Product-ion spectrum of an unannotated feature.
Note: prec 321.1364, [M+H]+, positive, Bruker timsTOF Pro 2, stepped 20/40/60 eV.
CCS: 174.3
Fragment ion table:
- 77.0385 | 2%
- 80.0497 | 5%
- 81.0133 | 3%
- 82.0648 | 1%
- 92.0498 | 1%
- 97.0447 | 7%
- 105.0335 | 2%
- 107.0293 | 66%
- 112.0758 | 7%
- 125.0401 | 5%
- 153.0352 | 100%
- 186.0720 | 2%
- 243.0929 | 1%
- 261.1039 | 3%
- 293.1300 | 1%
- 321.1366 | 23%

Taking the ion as [M+H]+, the neutral mass is 321.1364 - 1.0073 = 320.1291 Da.
Mass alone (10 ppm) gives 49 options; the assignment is C15H17FN4O3, error +2.0 ppm, RDBE 9.
Explained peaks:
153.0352 C8H6FO2+, loss of C7H12N4O
125.0401 C7H6FO+, loss of C8H12N4O2
112.0758 C6H10NO+, loss of C9H8FN3O2
107.0293 C7H4F+, loss of C8H14N4O3
97.0447 C6H6F+, loss of C9H12N4O3
Bond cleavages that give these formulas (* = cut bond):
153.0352 *C(=O)c1ccc(CO)c(F)c1
125.0401 *c1ccc(CO)c(F)c1
107.0293 *Cc1ccc(*)cc1F
97.0447 *c1ccc(*)c(F)c1
Top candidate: {2-fluoro-4-[(3S,4S)-3-methoxy-4-(1H-1,2,3-triazol-4-yl)pyrrolidine-1-carbonyl]phenyl}methanol, C15H17FN4O3, SMILES COC1CN(C(=O)c2ccc(CO)c(F)c2)CC1c1c[nH]nn1
